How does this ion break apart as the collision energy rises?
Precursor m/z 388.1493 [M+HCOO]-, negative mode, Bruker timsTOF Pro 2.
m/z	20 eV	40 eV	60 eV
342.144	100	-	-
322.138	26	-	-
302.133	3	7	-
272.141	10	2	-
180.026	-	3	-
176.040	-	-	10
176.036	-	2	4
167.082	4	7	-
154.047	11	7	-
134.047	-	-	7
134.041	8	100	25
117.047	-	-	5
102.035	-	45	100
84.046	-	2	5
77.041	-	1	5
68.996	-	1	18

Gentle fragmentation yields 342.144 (C16H19F3N3O2-) as the main ion, while stronger fragmentation makes 102.035 (C7H4N-) the main ion.
1. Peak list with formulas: 342.144 C16H19F3N3O2-, 322.138 C16H18F2N3O2-, 154.047 C8H6F2N-, 134.041 C8H5FN-, 102.035 C7H4N-, 68.996 CF3-
2. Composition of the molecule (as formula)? C16H20F3N3O2
3. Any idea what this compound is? 3-[3-(2-oxopyrrolidin-1-yl)propyl]-1-(2,2,2-trifluoro-1-phenylethyl)urea
4. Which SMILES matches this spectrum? O=C(NCCCN1CCCC1=O)NC(c1ccccc1)C(F)(F)F
